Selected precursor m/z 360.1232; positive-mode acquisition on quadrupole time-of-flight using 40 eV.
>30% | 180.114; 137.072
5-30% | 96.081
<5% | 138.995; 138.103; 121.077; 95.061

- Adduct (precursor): [M+H]+
- Neutral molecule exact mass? 359.1149
- What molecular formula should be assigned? C17H18ClN5O2
- Determine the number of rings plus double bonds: 11
- Structure, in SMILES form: Cc1nc(C2CCN(Cc3noc(-c4cccc(Cl)c4)n3)CC2)no1
